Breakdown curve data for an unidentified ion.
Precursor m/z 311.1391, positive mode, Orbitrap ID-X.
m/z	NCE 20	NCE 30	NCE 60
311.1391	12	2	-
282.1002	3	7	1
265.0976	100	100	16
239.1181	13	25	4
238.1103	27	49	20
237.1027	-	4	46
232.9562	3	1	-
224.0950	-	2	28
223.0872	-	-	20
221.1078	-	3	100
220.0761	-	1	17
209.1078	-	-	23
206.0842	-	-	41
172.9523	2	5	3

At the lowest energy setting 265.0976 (C16H13N2O2+) is the base peak; at the highest, 221.1078 (C15H13N2+) is.
{"adduct": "[M+H]+", "fragments": "265.0976 C16H13N2O2+; 239.1181 C15H15N2O+; 238.1103 C15H14N2O+; 237.1027 C15H13N2O+; 224.0950 C14H12N2O+; 223.0872 C14H11N2O+; 221.1078 C15H13N2+; 220.0761 C15H10NO+", "formula": "C18H18N2O3", "smiles": "CCOC(=O)c1c(C)[nH]c(C=C2C(=O)Nc3ccccc32)c1C", "name": "VEGF Receptor 2 Kinase Inhibitor I"}
